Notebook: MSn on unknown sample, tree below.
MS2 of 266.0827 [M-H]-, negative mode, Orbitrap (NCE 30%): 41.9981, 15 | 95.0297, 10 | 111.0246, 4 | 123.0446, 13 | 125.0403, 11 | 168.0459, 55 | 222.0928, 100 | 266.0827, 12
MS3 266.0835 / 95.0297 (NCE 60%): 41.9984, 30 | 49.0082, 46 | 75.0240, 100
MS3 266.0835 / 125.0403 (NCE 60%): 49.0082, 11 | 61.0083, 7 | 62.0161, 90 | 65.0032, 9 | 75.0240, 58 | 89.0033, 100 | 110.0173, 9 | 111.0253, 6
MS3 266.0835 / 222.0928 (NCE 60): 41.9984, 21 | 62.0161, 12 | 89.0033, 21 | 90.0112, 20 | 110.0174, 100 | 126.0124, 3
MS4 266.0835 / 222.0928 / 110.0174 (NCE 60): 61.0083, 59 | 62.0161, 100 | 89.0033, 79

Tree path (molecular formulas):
C13H13FNO4-, minus C7H9NO4 gives C6H4F-
C13H13FNO4-, minus C6H7NO3 gives C7H6FO-
C13H13FNO4-, minus CO2 gives C12H13FNO2-, minus C6H10NO gives C6H3FO-
- What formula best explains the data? C13H14FNO4
- Connectivity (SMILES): COc1cc(C(=O)N2CCC(C(=O)O)C2)ccc1F
